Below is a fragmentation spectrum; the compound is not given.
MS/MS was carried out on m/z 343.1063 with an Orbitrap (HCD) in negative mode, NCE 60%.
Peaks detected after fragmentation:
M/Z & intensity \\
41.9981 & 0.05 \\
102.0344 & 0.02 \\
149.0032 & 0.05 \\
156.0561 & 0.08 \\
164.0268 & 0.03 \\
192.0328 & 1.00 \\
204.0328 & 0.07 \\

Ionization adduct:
[M-H]-
Theoretical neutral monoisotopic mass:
344.1152
Are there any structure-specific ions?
41.9981 = cyanate
What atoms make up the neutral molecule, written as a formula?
C16H17ClN6O
From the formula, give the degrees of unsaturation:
11
Resolved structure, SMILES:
Cc1nn(C)cc1C(=O)NCCc1nc(-c2ccc(Cl)cc2)n[nH]1
